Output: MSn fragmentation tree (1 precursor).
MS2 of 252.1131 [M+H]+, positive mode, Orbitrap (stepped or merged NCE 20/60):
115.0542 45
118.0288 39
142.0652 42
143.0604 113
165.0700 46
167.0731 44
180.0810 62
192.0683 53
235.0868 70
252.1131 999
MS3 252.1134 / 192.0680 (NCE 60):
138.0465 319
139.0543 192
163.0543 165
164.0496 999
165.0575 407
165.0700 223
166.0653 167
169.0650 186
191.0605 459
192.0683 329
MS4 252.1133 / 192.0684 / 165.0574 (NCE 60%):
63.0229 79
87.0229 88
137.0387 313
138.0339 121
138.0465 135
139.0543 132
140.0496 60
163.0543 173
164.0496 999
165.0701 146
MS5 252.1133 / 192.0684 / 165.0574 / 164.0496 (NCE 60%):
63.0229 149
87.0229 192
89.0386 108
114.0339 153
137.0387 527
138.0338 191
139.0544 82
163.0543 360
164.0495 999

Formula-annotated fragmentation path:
C15H14N3O+, minus C2H6NO gives C13H8N2+, minus CHN gives C12H7N+, minus H gives C12H6N+
Formula: C15H13N3O
Structure, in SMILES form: Cc1ccc(-c2cc(-c3ccco3)nc(N)n2)cc1
